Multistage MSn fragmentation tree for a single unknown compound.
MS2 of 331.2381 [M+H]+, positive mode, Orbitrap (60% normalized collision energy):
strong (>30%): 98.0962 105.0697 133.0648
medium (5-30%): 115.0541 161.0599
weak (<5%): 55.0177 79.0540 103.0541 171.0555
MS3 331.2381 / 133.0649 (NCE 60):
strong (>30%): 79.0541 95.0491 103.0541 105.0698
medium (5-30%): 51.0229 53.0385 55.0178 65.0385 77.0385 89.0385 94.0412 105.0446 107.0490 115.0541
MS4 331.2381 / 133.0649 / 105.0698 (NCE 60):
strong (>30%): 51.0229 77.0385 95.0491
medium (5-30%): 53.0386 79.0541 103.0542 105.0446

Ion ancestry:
C20H31N2O2+, minus C11H22N2O gives C9H9O+, minus CO gives C8H9+
Formula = C20H30N2O2
Name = rac-3-[(1R,2R)-2-{4-[(diethylamino)methyl]piperidine-1-carbonyl}cyclopropyl]phenol
Smiles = CCN(CC)CC1CCN(C(=O)C2CC2c2cccc(O)c2)CC1
